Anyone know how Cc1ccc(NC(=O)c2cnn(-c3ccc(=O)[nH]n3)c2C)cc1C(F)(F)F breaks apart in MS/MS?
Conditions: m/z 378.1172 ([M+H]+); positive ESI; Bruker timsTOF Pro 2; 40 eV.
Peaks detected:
#ProductMz,Rel. Int.
136.0514,3
146.0477,3
148.0511,7
174.0532,2
177.0776,4
182.0416,9
203.0571,100
